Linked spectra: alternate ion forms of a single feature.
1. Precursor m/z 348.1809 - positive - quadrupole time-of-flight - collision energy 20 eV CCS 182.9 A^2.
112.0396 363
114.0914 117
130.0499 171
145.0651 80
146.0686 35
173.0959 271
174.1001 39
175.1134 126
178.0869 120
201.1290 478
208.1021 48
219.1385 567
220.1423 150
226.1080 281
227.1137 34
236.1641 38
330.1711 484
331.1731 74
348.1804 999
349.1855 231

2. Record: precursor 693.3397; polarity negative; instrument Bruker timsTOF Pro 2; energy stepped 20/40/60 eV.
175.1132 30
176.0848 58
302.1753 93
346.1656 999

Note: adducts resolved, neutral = 347.1736 from 348.1809 as [M+H]+; 347.1735 from 693.3397 as [2M-H]-.
What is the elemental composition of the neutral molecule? C19H25NO5. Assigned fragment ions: from the [M+H]+ precursor, 330.1711 C19H24NO4+, 226.1080 C11H16NO4+, 219.1385 C14H19O2+, 201.1290 C14H17O+, 112.0396 C5H6NO2+. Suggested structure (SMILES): c1cc(OCC)ccc1C1(CNC(=O)C2CC2C(=O)O)CCOCC1.
